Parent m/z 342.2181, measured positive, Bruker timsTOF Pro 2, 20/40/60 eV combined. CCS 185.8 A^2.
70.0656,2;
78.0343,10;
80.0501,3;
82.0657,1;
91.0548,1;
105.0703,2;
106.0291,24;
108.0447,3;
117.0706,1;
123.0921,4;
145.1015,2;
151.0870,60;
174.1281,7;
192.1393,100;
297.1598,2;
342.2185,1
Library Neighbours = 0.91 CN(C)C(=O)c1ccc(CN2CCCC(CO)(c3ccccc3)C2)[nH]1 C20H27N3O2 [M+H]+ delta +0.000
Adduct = [M+H]+
Neutral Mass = 341.2103
Formula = C20H27N3O2
Fragments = 192.1393 C12H18NO+, 151.0870 C8H11N2O+, 106.0291 C6H4NO+
Smiles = CN(C)C(=O)c1ccc(CN2CCC(c3ccccc3)C(CO)C2)[nH]1
